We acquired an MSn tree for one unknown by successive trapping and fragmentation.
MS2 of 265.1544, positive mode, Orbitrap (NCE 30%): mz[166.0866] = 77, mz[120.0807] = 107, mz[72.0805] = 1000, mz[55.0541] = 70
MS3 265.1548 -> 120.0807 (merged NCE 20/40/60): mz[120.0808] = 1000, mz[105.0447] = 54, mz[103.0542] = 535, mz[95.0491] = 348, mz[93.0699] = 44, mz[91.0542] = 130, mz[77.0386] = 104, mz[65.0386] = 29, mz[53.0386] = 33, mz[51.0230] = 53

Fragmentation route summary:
C14H21N2O3+ -(C6H11NO3)-> C8H10N+
- which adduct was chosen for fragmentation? [M+H]+
- Neutral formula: C14H20N2O3
- In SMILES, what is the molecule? CC(C)C(N)C(=O)NC(Cc1ccccc1)C(=O)O
- Compound: H-val-phe-oh
